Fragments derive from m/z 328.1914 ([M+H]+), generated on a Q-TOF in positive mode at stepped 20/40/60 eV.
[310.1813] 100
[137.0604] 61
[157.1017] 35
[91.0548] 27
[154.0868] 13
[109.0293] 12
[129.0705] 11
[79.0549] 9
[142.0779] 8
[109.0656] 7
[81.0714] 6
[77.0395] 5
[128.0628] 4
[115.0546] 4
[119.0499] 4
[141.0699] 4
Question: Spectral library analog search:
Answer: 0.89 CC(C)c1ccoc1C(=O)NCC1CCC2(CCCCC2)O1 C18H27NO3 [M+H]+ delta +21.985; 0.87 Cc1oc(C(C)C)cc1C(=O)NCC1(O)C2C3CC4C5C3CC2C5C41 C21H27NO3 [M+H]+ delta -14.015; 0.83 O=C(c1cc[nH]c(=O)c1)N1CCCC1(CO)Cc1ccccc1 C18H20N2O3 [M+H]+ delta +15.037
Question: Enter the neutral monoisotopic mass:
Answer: 327.1834
Question: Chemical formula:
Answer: C20H25NO3
Question: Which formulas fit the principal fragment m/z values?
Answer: 310.1813 C20H24NO2+; 157.1017 C12H13+; 154.0868 C8H12NO2+; 137.0604 C8H9O2+; 91.0548 C7H7+
Question: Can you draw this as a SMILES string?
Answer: CC(C)c1ccoc1C(=O)NCC1(O)C2C3CC4C5C3CC2C5C41
